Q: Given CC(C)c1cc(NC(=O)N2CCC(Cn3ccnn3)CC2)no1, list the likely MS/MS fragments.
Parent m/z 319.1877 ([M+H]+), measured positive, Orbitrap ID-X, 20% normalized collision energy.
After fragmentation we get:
97.0396 4
98.0964 100
153.0660 25
165.1025 12
167.1293 38
193.1087 14
